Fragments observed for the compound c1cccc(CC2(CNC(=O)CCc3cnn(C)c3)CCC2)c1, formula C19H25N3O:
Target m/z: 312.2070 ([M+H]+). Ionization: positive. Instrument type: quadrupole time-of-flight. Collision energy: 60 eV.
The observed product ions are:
- s (>30%): 91.055 / 95.061
- m (5-30%): 115.055 / 117.070
- w (<5%): 109.077
Ion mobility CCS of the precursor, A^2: 179.4
